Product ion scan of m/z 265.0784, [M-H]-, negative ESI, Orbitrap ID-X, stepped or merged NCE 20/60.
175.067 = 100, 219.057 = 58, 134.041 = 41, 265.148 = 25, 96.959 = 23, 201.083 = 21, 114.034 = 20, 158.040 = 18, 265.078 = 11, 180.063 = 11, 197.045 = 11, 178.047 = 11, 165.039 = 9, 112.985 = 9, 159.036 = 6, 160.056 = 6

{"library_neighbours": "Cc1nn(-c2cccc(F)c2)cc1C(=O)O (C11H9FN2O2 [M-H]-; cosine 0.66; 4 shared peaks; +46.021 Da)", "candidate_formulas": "C16H11FN2O (+0.5 ppm), C8H13ClF2N6 (-0.6 ppm), C9H19N2O3PS (+1.0 ppm), C13H12F2N2O2 (-3.8 ppm), C19H10N2 (+4.8 ppm); 11 CHNOPSFCl formulas within 5 ppm", "formula": "C13H12F2N2O2", "precursor_ion": "C13H11F2N2O2-", "fragments": "219.057 C11H8FN2O2-; 201.083 C12H10FN2-; 175.067 C10H8FN2-", "groups": "carboxylic acid; benzene ring; pyrazole; aryl fluoride", "smiles": "Cc1nn(-c2ccc(F)cc2F)c(C)c1CC(=O)O"}
